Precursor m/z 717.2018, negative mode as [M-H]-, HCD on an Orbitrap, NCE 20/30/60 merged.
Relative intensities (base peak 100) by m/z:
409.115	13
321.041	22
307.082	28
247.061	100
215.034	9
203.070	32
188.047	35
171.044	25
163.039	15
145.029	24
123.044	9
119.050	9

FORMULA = C34H38O17
SMILES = COc1cc(-c2c(C)cc(OC3OC(CO)C(O)C(O)C3O)cc2OC2OC(CO)C(O)C(O)C2OC(=O)C=Cc2ccc(O)cc2)oc(=O)c1
NAME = Aloenin B
